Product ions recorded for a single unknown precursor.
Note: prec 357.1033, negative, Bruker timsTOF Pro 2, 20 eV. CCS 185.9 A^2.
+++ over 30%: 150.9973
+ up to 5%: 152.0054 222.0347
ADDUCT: [M-H]-
NEUTRAL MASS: 358.1100
PRECURSOR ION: C17H17N4O3S-
FRAGMENTS: 150.9973 C6H3N2OS-
FORMULA: C17H18N4O3S
RDBE: 11
GROUPS: amide, pyridine, thiophene, pyrimidine
SMILES: Cc1cc(C)c(CNC(=O)CCn2cnc3sccc3c2=O)c(=O)[nH]1
